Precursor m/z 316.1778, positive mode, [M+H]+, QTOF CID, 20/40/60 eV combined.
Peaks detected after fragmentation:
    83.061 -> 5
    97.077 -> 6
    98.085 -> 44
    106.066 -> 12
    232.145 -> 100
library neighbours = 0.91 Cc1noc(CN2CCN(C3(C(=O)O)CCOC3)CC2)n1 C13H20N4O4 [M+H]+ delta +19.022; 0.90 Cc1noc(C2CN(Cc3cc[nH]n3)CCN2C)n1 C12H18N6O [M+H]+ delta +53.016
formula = C16H21N5O2
name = 4-(3-ethylpyridine-2-carbonyl)-1-methyl-2-(3-methyl-1,2,4-oxadiazol-5-yl)piperazine
smiles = CCc1cccnc1C(=O)N1CCN(C)C(c2nc(C)no2)C1
